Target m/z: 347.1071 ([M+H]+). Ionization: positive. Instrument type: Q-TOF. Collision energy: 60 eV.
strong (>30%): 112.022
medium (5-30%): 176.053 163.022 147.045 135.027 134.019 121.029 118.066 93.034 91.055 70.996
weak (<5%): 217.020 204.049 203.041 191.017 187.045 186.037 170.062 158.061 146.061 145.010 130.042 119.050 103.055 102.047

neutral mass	346.0987
precursor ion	C17H19N2O4S+
fragments	176.053 C10H10NS+, 121.029 C7H5O2+, 112.022 C5H6NS+, 93.034 C6H5O+, 91.055 C7H7+
formula	C17H18N2O4S
rdbe	10
groups	carboxylic acid; amide; benzene ring; pyrrolidine; thiazole
smiles	Cc1nc(COc2cccc(C(=O)N3CCCC3C(=O)O)c2)cs1
